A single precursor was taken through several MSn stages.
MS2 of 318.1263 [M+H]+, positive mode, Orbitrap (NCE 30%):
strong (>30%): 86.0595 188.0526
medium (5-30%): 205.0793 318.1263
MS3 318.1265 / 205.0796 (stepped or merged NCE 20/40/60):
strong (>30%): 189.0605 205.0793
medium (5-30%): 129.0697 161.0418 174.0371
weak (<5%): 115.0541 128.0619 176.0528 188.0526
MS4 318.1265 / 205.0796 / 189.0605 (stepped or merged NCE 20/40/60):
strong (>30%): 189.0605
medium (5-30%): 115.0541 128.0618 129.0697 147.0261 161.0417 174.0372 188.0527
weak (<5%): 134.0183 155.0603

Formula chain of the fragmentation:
C16H20N3O2S+, minus C5H7NO2 gives C11H13N2S+, minus H2N gives C11H11NS+
Question: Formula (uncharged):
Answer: C16H19N3O2S
Question: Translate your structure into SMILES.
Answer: C(=O)(NCc1ccc(-c2scnc2C)cc1)C1CC(O)CN1
Question: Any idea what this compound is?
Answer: (2S,4R)-4-hydroxy-N-(4-(4-methylthiazol-5-yl)benzyl)pyrrolidine-2-carboxamide
